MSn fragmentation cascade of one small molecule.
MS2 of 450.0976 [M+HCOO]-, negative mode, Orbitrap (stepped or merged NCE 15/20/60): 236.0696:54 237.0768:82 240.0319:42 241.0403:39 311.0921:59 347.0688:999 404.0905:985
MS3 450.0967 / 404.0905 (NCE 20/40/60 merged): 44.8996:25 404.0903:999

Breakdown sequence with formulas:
C22H17ClN5O4-, minus CH2O2 gives C21H15ClN5O2-
{"formula": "C21H16ClN5O2", "smiles": "CNC(=O)c1cc(C(=O)c2ccc3nc(Nc4ccc(Cl)cc4)[nH]c3c2)ccn1", "name": "4-{2-[(4-CHLOROPHENYL)AMINO]-1H-1,3-BENZODIAZOLE-5-CARBONYL}-N-METHYLPYRIDINE-2-CARBOXAMIDE"}
